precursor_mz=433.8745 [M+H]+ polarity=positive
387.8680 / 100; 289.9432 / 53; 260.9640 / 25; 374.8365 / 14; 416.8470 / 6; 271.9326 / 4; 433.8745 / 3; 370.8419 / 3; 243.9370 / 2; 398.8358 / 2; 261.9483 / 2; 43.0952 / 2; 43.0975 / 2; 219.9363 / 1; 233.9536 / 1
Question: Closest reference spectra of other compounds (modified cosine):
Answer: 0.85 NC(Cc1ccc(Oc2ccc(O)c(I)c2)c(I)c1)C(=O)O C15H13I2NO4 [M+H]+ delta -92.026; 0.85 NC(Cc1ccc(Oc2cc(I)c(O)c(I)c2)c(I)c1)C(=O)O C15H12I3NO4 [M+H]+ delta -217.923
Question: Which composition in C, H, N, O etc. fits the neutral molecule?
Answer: C9H9I2NO3
Question: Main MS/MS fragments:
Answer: 416.8470 C9H7I2O3+, 387.8680 C8H8I2NO+, 289.9432 C9H7IO3+, 271.9326 C9H5IO2+, 260.9640 C8H8INO+
Question: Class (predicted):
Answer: Organic acids and derivatives / Carboxylic acids and derivatives
Question: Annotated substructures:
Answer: carboxylic acid, phenol, primary amine, benzene ring
Question: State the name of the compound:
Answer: 3,5-Diiodo-L-tyrosine
Question: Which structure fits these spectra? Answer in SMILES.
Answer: OC(=O)C(N)Cc1cc(I)c(O)c(I)c1
Question: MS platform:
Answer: Orbitrap ID-X
Question: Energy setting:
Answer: 30% (normalized)
